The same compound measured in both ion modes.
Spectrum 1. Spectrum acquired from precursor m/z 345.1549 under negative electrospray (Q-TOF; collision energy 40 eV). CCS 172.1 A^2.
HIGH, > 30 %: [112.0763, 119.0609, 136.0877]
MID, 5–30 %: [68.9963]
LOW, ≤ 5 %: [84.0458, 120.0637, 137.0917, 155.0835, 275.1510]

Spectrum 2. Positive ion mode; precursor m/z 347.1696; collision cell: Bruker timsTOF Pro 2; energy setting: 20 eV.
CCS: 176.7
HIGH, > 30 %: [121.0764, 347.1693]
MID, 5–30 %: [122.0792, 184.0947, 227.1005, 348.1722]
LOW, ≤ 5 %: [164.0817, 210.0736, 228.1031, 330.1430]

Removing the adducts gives 346.1622 from 345.1549 as [M-H]-, 346.1623 from 347.1696 as [M+H]+.
Formula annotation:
C15H21F3N4O2
Identify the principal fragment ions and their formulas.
from the [M-H]- precursor, 275.1510 C14H19N4O2-; 136.0877 C7H10N3-; 119.0609 C7H7N2-; 112.0763 C6H10NO-; 68.9963 CF3-
Connectivity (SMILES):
O=C(NC1CCCc2cn[nH]c21)N1CCCC(O)(C(F)(F)F)CC1
